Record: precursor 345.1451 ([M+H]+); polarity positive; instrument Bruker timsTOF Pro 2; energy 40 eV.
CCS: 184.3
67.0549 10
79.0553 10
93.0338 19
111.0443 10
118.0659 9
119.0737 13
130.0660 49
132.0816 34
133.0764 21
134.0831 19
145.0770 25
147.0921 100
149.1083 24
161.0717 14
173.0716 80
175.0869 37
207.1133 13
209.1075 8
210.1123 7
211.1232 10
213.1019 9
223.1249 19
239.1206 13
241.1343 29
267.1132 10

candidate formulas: C17H26FO2PS (+0.9 ppm), C18H20N2O5 (+1.7 ppm), C14H16N8O3 (+9.6 ppm); 70 CHNOPSFCl formulas within 10 ppm
formula: C18H20N2O5
smiles: COCC(=O)N1CCc2c(NC(=O)C3(C(=O)O)CC=CC3)cccc21
